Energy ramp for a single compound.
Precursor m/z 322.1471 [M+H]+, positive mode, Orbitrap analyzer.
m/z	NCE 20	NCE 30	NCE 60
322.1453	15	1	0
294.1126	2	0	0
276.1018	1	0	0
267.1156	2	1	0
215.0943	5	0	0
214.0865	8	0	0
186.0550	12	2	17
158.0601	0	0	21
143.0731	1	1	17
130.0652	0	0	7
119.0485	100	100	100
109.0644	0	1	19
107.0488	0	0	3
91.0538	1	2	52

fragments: 158.0601 C10H8NO+, 143.0731 C10H9N+, 119.0485 C8H7O+, 91.0538 C7H7+
formula: C17H23NO3S
smiles: Cc1ccccc1C(=O)N1CC(S(=O)(=O)C2CCCCC2)C1
